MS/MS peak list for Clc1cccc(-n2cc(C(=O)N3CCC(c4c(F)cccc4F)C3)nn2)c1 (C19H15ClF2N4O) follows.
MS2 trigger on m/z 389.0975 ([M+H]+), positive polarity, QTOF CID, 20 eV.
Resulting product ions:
{"mass_to_charge": [127.036,167.067,178.006,180.022,182.078,184.094,207.033,210.073,333.097,361.092,389.099],
 "relInt": [17,100,40,65,67,35,3,11,12,51,10],
 "assignment": ["C7H5F2+","C10H9F2+","","","C10H10F2N+","C10H12F2N+","","C11H10F2NO+","","","C19H16ClF2N4O+"]}
